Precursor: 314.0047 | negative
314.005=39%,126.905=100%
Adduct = [M-H]-
Formula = C12H14INO
Diagnostic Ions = 126.905 = iodide
Rdbe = 6
Name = N-(4-iodophenyl)cyclopentanecarboxamide
Smiles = O=C(Nc1ccc(I)cc1)C1CCCC1
Instrument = Orbitrap ID-X, MSn scans merged into one pseudo-MS2
Collision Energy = merged NCE 20/40/45/60
